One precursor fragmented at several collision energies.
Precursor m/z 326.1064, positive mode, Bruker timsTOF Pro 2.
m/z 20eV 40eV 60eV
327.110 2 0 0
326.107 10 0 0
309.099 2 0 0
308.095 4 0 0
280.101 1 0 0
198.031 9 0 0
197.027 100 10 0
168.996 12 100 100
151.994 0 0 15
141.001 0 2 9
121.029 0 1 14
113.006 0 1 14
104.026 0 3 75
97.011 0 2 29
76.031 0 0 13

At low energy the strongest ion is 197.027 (C9H9O3S+), but at high energy 168.996 (C7H5O3S+) outgrows it.
1. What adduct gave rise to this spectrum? [M+H]+
2. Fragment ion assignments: 197.027 C9H9O3S+, 168.996 C7H5O3S+, 151.994 C7H4O2S+, 121.029 C7H5O2+, 113.006 C5H5OS+, 104.026 C7H4O+, 97.011 C5H5S+, 76.031 C6H4+
3. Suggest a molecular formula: C15H19NO5S
4. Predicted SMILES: CCS(=O)(=O)c1ccccc1C(=O)N1CCCC(C(=O)O)C1
